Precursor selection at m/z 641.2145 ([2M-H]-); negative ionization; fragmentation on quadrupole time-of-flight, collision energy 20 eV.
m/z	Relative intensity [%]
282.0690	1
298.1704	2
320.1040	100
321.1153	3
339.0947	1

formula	C18H15N3O3
fragments	320.1040 C18H14N3O3-
groups	carboxylic acid; amide; benzene ring; pyrazole
smiles	Cc1ccc(C(=O)O)cc1NC(=O)c1cnn(-c2ccccc2)c1
